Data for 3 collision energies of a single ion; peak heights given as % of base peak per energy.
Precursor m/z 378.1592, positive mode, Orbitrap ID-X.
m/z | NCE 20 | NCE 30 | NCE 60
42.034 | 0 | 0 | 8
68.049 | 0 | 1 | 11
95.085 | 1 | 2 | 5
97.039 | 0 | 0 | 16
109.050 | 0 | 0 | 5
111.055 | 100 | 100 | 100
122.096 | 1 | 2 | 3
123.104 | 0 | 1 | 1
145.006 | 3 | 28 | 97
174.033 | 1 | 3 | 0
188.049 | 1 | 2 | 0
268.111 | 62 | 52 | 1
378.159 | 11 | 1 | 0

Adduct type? [M+H]+
Annotated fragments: 268.111 C12H18N3O2S+; 145.006 C4H5N2O2S+; 111.055 C5H7N2O+; 97.039 C4H5N2O+
What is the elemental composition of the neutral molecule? C17H23N5O3S
Deduced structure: Cc1ccnc(OCC23CCCC2CN(S(=O)(=O)c2cnn(C)c2)C3)n1
